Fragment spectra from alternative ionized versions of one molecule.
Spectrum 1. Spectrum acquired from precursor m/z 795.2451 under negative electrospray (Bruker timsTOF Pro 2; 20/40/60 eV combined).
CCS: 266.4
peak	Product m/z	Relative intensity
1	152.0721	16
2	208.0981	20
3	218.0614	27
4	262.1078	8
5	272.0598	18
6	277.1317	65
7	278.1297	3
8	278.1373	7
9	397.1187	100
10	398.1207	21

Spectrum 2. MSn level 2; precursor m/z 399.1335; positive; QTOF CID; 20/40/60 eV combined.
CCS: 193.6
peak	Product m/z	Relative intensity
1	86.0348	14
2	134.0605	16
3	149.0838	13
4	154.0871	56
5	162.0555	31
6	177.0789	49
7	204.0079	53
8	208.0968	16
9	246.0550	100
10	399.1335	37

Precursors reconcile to 398.1262 from 795.2451 as [2M-H]-; 398.1262 from 399.1335 as [M+H]+.
formula: C16H22N4O6S
fragments: from the [M+H]+ precursor, 208.0968 C11H14NO3+; 162.0555 C9H8NO2+; 154.0871 C8H12NO2+; 134.0605 C8H8NO+; 86.0348 C2H4N3O+
smiles: Oc1nnc(S(=O)(=O)C(C)C(=O)Nc2ccc(OC)c(OC)c2)n1CCC
